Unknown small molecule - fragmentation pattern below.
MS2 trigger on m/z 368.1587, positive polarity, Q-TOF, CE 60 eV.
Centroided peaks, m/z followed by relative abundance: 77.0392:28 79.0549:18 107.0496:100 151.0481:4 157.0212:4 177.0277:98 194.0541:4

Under [M+H]+, neutral M equals 368.1587 - 1.0073 = 367.1514 Da.
We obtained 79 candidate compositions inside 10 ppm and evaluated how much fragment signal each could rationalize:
C13H18FN9O3 -0.7 ppm, 100%
C15H21F4N3O3 -1.3 ppm, 100%
C18H20F3N3O2 +1.8 ppm, 100%
C16H17N9O2 +2.5 ppm, 100%
C18H20F3N3O2 and C16H17N9O2 tie on the fragments. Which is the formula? C18H20F3N3O2 (+1.8 ppm, RDBE 9).
Candidate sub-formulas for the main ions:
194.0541 C6H7F3N3O+, loss of C12H14O
177.0277 C6H4F3N2O+, loss of C12H17NO
157.0212 C6H3F2N2O+, loss of C12H18FNO
151.0481 C5H6F3N2+, loss of C13H15NO2
107.0496 C7H7O+, loss of C11H14F3N3O
Possible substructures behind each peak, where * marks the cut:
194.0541 *NC(=O)c1cnn(CC(F)(F)F)c1
177.0277 *C(=O)c1cnn(CC(F)(F)F)c1
151.0481 *c1cnn(CC(F)(F)F)c1
107.0496 *Cc1ccccc1O*
Hence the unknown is O=C(NCc1ccccc1OC1CCCC1)c1cnn(CC(F)(F)F)c1, corresponding to C18H20F3N3O2.
